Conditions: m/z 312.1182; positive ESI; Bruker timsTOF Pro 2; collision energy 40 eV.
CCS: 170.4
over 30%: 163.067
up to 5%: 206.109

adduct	[M+H]+
formula	C14H18FN3O2S
fragments	163.067 C9H8FN2+
smiles	CCCS(=O)(=O)N1CCN(c2ccc(C#N)cc2F)CC1
